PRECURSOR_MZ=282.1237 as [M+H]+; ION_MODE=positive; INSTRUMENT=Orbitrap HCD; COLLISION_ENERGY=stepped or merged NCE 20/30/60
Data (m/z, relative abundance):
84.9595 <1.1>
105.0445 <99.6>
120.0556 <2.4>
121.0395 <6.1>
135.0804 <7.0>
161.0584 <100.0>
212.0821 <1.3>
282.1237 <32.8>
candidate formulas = C16H15N3O2 (0.0 ppm), C13H19ClF3N (+2.2 ppm), C11H16ClN7 (+3.0 ppm); 12 CHNOPSFCl formulas within 5 ppm
formula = C16H15N3O2
smiles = Cc1cc(C)cc(OCc2nc(-c3cccnc3)no2)c1
